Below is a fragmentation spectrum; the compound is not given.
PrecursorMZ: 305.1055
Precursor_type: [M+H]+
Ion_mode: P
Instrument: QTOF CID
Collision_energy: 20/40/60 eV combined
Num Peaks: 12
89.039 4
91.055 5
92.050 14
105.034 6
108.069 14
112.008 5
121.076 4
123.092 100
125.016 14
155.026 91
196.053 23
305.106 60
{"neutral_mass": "304.0979", "precursor_ion": "C16H18ClN2O2+", "formula": "C16H17ClN2O2", "smiles": "COc1cc(CC(=O)N(C)c2cccc(C)n2)ccc1Cl", "name": "2-(4-chloro-3-methoxyphenyl)-N-methyl-N-(6-methylpyridin-2-yl)acetamide"}
